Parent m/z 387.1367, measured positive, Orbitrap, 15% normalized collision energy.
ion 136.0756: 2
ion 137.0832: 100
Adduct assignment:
[M+H]+
Neutral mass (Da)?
386.1300
Neutral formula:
C20H22N2O4S
Interpreted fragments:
137.0832 C8H11NO+
How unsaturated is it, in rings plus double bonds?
11
Connectivity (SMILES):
COc1ccccc1N(C)S(=O)(=O)c1ccc2c(c1)N(C(=O)C1CC1)CC2
